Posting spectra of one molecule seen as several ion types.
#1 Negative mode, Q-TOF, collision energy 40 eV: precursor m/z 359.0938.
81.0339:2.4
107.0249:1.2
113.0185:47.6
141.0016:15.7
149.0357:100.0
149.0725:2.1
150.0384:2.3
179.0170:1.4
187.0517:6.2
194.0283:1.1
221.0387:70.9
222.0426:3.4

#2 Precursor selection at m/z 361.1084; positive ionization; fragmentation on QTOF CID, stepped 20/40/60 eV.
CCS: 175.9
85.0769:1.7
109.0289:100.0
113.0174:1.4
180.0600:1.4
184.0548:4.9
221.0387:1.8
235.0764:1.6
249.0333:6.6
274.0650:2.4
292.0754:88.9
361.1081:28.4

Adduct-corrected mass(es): 360.1011 from 359.0938 as [M-H]-, 360.1011 from 361.1084 as [M+H]+.
- From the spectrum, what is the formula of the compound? C15H16N6O3S
- Note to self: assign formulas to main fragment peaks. from the [M+H]+ precursor, 292.0754 C13H14N3O3S+, 249.0333 C11H9N2O3S+, 184.0548 C7H10N3OS+, 109.0289 C6H5O2+
- Report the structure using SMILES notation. Cc1occc1C(=O)Nc1nc(CC(=O)NCCn2ccnn2)cs1
